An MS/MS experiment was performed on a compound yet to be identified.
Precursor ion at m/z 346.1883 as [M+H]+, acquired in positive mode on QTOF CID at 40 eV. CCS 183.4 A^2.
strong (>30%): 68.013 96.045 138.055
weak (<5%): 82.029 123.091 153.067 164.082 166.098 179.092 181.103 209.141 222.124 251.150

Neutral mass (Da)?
345.1801
Give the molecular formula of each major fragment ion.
209.141 C10H17N4O+; 138.055 C7H8NO2+; 96.045 C5H6NO+; 82.029 C4H4NO+; 68.013 C3H2NO+
Fragment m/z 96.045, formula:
C5H6NO+
Loss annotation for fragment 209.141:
C7H7NO2
Proposed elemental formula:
C17H23N5O3
Assigned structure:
CCOc1ccnc(N2CCN(C(=O)c3c(CC)noc3C)CC2)n1
